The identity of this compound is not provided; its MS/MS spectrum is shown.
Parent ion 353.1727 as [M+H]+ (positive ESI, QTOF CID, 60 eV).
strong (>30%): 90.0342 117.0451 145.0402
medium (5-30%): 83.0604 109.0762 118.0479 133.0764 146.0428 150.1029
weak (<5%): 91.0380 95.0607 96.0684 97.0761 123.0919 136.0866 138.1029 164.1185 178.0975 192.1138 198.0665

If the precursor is [M+H]+, then M = 353.1727 - 1.0073 = 352.1654 Da.
Elemental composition C18H20N6O2 (+1.8 ppm, RDBE 12), picked from 58 formulas within 10 ppm.
Assigned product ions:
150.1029 C8H12N3+, loss of C10H9N3O2
145.0402 C8H5N2O+, loss of C10H16N4O
117.0451 C7H5N2+, loss of C11H16N4O2
90.0342 C6H4N+, loss of C12H17N5O2
83.0604 C4H7N2+, loss of C14H14N4O2
Explained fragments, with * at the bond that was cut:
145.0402 *C(=O)c1cccc2cn[nH]c12
117.0451 *c1cccc2cn[nH]c12
83.0604 *c1nccn1C
Structure: C1(=O)CCC(NC(=O)c2cccc3cn[nH]c23)C(c2nccn2C)N1C (C18H20N6O2).
Isomers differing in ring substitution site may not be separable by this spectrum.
